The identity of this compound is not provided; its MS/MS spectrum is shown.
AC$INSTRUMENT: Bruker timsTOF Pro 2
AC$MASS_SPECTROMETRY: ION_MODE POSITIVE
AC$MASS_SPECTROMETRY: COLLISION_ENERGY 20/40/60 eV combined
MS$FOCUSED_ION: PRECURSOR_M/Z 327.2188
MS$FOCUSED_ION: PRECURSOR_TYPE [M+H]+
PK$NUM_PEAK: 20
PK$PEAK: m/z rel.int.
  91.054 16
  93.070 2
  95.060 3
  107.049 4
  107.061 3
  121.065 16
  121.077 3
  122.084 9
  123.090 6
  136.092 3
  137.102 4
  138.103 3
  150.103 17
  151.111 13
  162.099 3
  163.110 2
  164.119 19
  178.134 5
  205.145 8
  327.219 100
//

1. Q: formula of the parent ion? C19H27N4O+
2. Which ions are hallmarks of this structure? 91.054 = benzyl/tropylium
3. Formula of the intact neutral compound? C19H26N4O
4. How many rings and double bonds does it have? 9
5. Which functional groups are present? methoxy; tertiary amine; aniline nitrogen; benzene ring; piperazine; pyrimidine
6. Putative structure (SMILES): COc1ccccc1CN1CCN(c2ccnc(C(C)C)n2)CC1
